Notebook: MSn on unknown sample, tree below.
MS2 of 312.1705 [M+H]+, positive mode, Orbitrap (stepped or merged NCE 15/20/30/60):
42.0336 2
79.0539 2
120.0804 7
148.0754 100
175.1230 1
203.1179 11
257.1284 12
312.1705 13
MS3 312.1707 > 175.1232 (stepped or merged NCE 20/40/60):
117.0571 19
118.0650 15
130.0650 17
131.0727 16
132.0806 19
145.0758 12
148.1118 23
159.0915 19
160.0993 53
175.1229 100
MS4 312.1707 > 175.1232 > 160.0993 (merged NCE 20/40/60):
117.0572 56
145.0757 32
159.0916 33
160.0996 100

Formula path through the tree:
C18H22N3O2+ -(C7H7NO2)-> C11H15N2+ -(CH3)-> C10H12N2+
{"formula": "C18H21N3O2", "smiles": "Cc1cc(OC2CN(C(=O)c3cccc(N(C)C)c3)C2)ccn1"}
